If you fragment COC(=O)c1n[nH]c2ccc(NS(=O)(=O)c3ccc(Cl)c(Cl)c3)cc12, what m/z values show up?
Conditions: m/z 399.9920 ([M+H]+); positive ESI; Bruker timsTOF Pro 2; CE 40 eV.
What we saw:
104.0374 15
130.0402 4 C7H4N3+
131.0483 64
159.0433 100
192.9281 8 C6H3Cl2OS+
367.9665 42 C14H8Cl2N3O3S+
CCS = 190.1
